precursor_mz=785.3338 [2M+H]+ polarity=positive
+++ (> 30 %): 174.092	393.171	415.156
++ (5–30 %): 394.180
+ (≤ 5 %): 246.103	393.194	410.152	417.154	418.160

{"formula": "C22H21FN4O2", "fragments": "174.092 C11H12NO+", "groups": "amide; lactam; benzene ring; pyrazole; aryl fluoride", "smiles": "Cc1cc(C(=O)NC(C)c2ccc3c(c2)CCC(=O)N3)nn1-c1ccc(F)cc1", "instrument": "Bruker timsTOF Pro 2", "collision_energy": "20/40/60 eV combined", "ccs": "282.8"}
